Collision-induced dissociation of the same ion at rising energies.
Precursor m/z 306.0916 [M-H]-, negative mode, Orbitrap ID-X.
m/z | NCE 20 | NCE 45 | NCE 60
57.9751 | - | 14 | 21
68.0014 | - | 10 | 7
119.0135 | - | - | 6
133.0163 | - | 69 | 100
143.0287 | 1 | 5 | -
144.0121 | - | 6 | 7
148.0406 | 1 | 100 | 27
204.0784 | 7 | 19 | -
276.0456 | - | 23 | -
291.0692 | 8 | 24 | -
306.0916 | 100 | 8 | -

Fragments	291.0692 C13H13N3O3S-; 276.0456 C12H10N3O3S-; 204.0784 C10H10N3O2-; 148.0406 C8H6NO2-; 57.9751 CNS-
Formula	C14H17N3O3S
Smiles	COc1ccc(C=NNC2=NC(=O)C(C)(C)S2)cc1OC
